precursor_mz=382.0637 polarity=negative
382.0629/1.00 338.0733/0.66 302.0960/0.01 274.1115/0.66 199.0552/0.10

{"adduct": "[M-H]-", "neutral_mass": "383.0707", "formula": "C16H18ClN3O4S", "precursor_ion": "C16H17ClN3O4S-", "fragments": "338.0733 C15H17ClN3O2S-", "smiles": "CC1CCCc2nc(S(=O)(=O)N(C)c3cc(Cl)ccc3C(=O)O)cn21", "instrument": "Bruker timsTOF Pro 2", "collision_energy": "20 eV", "ccs": "192.9"}
